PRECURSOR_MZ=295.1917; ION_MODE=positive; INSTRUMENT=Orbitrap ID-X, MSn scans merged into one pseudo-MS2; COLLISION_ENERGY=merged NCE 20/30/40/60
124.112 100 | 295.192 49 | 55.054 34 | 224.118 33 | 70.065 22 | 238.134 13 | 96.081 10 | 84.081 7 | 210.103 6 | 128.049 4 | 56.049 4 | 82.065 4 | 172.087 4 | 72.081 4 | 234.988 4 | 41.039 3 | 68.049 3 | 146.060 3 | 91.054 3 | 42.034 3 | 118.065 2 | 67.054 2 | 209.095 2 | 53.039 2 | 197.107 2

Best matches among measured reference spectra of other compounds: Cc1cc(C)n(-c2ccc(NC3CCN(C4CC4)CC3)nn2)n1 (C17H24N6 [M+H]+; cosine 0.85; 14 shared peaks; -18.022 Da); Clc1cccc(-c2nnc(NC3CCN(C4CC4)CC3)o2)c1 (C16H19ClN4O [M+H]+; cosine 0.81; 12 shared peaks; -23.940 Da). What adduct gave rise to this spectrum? [M+H]+. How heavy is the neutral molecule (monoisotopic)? 294.1844. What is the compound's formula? C18H22N4. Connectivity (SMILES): c1ccc(-c2cnc(NC3CCN(C4CC4)CC3)cn2)cc1.
